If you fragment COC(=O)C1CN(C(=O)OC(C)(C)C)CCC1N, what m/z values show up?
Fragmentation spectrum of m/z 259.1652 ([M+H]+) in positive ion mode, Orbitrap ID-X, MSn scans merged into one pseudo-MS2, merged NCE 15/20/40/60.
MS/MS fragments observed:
53.0386=10 C4H5+|55.0178=3 C3H3O+|55.0542=4 C4H7+|56.0495=57 C3H6N+|57.0700=3 C4H9+|81.0335=10 C5H5O+|82.0651=2 C5H8N+|84.0444=2 C4H6NO+|110.0601=8 C6H8NO+|113.0598=12 C6H9O2+
116.0706=3 C5H10NO2+|142.0862=8 C7H12NO2+|153.0658=3 C7H9N2O2+|159.1127=2 C7H15N2O2+|171.0764=8 C7H11N2O3+|185.0920=25 C8H13N2O3+|203.1026=100 C8H15N2O4+
